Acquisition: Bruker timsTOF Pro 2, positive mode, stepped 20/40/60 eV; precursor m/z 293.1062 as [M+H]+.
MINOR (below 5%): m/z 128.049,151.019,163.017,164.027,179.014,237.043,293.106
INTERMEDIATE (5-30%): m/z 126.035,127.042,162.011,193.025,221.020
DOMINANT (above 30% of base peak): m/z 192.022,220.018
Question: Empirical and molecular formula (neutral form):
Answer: C15H17ClN2O2
Question: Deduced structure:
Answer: c12ncccc1c(Cl)ccc2OCC(=O)NC(C)(C)C
